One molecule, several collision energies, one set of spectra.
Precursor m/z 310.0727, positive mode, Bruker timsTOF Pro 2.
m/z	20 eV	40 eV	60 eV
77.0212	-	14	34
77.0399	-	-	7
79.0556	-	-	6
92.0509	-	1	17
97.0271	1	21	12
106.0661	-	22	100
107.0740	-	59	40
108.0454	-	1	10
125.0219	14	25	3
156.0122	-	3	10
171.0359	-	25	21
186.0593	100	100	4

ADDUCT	[M+H]+
FRAGMENTS	125.0219 C4H4F3O+, 97.0271 C3H4F3+, 77.0212 C3H3F2+
FORMULA	C12H14F3NO3S
SMILES	CN(C(=O)CCC(F)(F)F)c1ccccc1S(C)(=O)=O
